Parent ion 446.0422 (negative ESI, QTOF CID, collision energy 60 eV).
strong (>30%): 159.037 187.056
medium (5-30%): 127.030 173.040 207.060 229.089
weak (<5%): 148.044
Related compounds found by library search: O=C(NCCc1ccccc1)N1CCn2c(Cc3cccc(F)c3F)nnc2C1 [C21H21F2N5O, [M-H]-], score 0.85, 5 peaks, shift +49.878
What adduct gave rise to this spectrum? [M-H]-
exact_mass_neutral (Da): 447.0506
Empirical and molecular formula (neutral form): C19H16BrF2N5O
Top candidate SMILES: O=C(Nc1ccc(Br)cc1)N1CCn2c(Cc3cccc(F)c3F)nnc2C1
